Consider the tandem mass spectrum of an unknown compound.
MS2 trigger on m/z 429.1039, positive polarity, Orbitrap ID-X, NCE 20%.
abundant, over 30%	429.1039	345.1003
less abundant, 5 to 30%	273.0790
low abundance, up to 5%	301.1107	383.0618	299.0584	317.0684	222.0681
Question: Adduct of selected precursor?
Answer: [M+H]+
Question: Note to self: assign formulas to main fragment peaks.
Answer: 383.0618 C20H16ClN2O2S+, 345.1003 C18H18ClN2O3+, 301.1107 C17H18ClN2O+, 273.0790 C15H14ClN2O+
Question: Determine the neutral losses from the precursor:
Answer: C2H6O (ethanol) to 383.0618
Question: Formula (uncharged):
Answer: C22H21ClN2O3S
Question: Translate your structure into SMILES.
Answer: CCOC(=O)C1=C(N)N(c2ccc(Cl)cc2)C2=C(C(=O)CCC2)C1c1cccs1
Question: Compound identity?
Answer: ethyl 2-amino-1-(4-chlorophenyl)-5-oxo-4-(2-thienyl)-1,4,5,6,7,8-hexahydro-3-quinolinecarboxylate
